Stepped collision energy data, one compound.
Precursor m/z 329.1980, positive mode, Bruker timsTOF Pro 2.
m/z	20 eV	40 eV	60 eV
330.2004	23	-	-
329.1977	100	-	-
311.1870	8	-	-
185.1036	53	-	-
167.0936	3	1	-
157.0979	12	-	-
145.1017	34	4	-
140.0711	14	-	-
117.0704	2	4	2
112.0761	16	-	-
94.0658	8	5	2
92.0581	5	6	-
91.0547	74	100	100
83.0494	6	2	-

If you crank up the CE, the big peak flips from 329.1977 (C18H25N4O2+) to 91.0547 (C7H7+).
1. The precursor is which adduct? [M+H]+
2. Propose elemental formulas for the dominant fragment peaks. 185.1036 C7H13N4O2+, 145.1017 C11H13+, 112.0761 C6H10NO+, 91.0547 C7H7+
3. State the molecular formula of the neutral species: C18H24N4O2
4. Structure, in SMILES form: CC(O)Cc1cn(CC(=O)NC(Cc2ccccc2)C2CC2)nn1
